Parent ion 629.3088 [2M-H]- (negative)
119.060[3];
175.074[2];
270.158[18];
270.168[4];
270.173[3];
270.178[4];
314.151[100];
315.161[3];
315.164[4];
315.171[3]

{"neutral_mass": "315.1583", "formula": "C17H21N3O3", "name": "rac-(3aR,7aR)-2-(2-cyclopropylpyrimidine-4-carbonyl)-octahydro-1H-isoindole-3a-carboxylic acid", "smiles": "O=C(c1ccnc(C2CC2)n1)N1CC2CCCCC2(C(=O)O)C1", "instrument": "Bruker timsTOF Pro 2", "collision_energy": "20/40/60 eV combined", "ccs": "246.4"}
